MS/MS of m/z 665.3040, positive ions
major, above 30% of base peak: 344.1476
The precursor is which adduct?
[2M+Na]+
Exact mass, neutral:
321.1576
Suggest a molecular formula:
C17H23NO5
Formula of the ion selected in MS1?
C34H46N2NaO10+
Which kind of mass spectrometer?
Bruker timsTOF Pro 2
Energy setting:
20 eV
Collision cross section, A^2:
256.1
